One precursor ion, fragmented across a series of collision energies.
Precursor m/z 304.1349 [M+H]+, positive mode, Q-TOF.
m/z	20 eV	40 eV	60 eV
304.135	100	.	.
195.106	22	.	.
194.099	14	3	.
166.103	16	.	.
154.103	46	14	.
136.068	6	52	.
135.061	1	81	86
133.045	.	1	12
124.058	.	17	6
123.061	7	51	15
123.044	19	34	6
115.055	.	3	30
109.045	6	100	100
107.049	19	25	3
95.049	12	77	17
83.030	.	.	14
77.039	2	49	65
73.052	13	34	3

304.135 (C17H19FNO3+) is most intense at low collision energy but is overtaken by 109.045 (C7H6F+) at high collision energy.
Question: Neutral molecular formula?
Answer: C17H18FNO3
Question: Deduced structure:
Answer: O=C(COc1ccccc1O)NCCCc1cccc(F)c1
